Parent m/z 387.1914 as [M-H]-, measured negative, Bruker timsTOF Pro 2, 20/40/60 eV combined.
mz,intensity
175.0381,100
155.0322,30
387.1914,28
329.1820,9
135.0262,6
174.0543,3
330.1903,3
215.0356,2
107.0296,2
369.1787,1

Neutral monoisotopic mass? 388.1974. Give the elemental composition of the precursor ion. C19H26F3N2O3-. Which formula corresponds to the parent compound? C19H27F3N2O3. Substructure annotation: amide, tertiary amine, benzene ring, morpholine, trifluoromethyl. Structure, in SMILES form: Cc1cc(C(F)(F)F)ccc1OCC(=O)NCC1CN(CC(C)C)CCO1.
